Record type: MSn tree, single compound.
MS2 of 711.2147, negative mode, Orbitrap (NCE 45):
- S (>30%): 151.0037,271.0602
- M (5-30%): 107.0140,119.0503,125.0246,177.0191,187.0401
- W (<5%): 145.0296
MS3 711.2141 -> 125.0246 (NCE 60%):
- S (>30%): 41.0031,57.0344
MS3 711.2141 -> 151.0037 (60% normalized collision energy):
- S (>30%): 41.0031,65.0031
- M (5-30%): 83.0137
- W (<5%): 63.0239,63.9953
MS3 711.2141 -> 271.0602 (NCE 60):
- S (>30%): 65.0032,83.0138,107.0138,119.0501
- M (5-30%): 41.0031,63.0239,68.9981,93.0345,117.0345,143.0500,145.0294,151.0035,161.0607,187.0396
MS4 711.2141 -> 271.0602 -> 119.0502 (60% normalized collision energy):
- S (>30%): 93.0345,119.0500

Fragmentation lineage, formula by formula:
C32H39O18- -(C26H34O15)-> C6H5O3-
C32H39O18- -(C25H36O14)-> C7H3O4-
C32H39O18- -(C17H28O13)-> C15H11O5- -(C7H4O4)-> C8H7O-
Adduct: [M-H]-
Formula: C32H40O18
Np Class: Shikimates and Phenylpropanoids; Flavonoids; Flavanones
Smiles: CC1OC(OC2C(Oc3cc(O)c4c(c3)OC(c3ccc(O)cc3)CC4=O)OC(COC3OCC(O)C(O)C3O)C(O)C2O)C(O)C(O)C1O
Name: Theaflavanoside II
Reported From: Camellia sinensis
